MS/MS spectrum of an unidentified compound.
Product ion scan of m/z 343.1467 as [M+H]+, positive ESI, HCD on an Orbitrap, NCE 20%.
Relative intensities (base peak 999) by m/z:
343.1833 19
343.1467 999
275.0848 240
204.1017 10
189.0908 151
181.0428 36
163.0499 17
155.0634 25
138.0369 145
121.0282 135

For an [M+H]+ ion, the uncharged species has mass 343.1467 - 1.0073 = 342.1394 Da.
5 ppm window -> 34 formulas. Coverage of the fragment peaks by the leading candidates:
C9H20F2N8O2S -1.1 ppm, 75%
C19H22N2O2S -2.3 ppm, 100%
C10H24FN6O2PS -2.6 ppm, 75%
Formula C19H22N2O2S matches the most product ion signal (-2.3 ppm, 10 rings plus double bonds).
Key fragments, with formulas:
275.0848 C14H15N2O2S+, loss of C5H8
189.0908 C12H13O2+, loss of C7H10N2S
181.0428 C8H9N2OS+, loss of C11H14O
138.0369 C7H8NS+, loss of C12H15NO2
121.0282 C7H5O2+, loss of C12H18N2S
Parts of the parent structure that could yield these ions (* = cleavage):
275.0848 *Oc1ccc(C(=O)NN=Cc2ccc(CC)s2)cc1
189.0908 *C(=O)c1ccc(OC2CCCC2)cc1
181.0428 *C(=O)NN=Cc1ccc(CC)s1
138.0369 *N=Cc1ccc(CC)s1
The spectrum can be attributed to 4-(cyclopentyloxy)-N'-[(5-ethyl-2-thienyl)methylene]benzohydrazide, C19H22N2O2S, c1(CC)ccc(C=NNC(=O)c2ccc(OC3CCCC3)cc2)s1.
